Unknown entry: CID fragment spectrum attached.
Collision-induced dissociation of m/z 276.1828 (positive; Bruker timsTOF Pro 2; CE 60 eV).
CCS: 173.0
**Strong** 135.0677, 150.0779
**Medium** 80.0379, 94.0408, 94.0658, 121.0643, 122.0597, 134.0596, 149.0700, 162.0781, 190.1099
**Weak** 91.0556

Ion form [M+H]+; neutral M computed as 276.1828 - 1.0073 = 275.1755.
8 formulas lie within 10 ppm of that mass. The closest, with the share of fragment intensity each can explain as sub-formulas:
C11H22FN5O2 -0.8 ppm, 7%
C12H26N3O2P -2.7 ppm, 54%
C14H21N5O +3.3 ppm, 100%
C13H26ClN3O -3.3 ppm, 7%
C13H25NO5 +8.2 ppm, 79%
Preferred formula C14H21N5O -- +3.3 ppm, RDBE 7, strongest fragment support.
What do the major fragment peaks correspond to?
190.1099 C9H12N5+, loss of C5H10O
162.0781 C7H8N5+, loss of C7H14O
150.0779 C6H8N5+, loss of C8H14O
135.0677 C6H7N4+, loss of C8H15NO
94.0658 C6H8N+, loss of C8H14N4O
Fragment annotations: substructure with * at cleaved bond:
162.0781 *CNc1ccc2nnc(C)n2n1
150.0779 *Nc1ccc2nnc(C)n2n1
135.0677 *c1ccc2nnc(C)n2n1
Conclusion: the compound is Cc1nnc2ccc(NCC3CCOC(C)(C)C3)nn12, formula C14H21N5O.
Note: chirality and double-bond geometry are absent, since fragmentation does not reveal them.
